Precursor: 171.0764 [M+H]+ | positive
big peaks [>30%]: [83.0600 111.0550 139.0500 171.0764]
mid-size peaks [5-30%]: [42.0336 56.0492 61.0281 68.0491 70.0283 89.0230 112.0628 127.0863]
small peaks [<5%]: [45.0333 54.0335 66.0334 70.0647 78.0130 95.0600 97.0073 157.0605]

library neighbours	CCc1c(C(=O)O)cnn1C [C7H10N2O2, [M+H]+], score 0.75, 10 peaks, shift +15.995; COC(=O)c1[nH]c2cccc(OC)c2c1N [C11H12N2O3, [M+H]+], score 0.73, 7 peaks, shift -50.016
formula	C7H10N2O3
fragments	139.0500 C6H7N2O2+; 111.0550 C5H7N2O+; 89.0230 C3H5O3+; 83.0600 C4H7N2+; 61.0281 C2H5O2+
groups	carboxylic acid, methoxy, pyrazole
smiles	COC(C(=O)O)c1cnn(C)c1
instrument	Orbitrap ID-X
collision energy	NCE 20/30/60 merged
